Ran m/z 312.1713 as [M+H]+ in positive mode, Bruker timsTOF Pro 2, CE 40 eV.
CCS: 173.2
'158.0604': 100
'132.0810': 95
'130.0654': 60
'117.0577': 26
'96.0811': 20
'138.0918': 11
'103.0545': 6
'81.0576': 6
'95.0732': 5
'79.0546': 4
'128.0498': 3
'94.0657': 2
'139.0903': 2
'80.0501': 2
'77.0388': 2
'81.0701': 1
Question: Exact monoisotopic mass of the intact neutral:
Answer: 311.1634
Question: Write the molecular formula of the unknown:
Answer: C18H21N3O2
Question: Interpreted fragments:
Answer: 158.0604 C10H8NO+; 138.0918 C8H12NO+; 132.0810 C9H10N+; 130.0654 C9H8N+; 117.0577 C8H7N+; 96.0811 C6H10N+; 95.0732 C6H9N+; 81.0576 C5H7N+
Question: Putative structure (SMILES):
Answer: o1nc(C)c(C(C)CNC(=O)c2cc3c(C)cccn3c2)c1C
